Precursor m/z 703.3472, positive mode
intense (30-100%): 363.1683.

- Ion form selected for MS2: [2M+Na]+
- What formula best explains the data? C20H24N2O3
- Count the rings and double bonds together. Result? 10
- MS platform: Bruker timsTOF Pro 2
- Which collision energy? 20/40/60 eV combined
- Collision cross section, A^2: 273.2
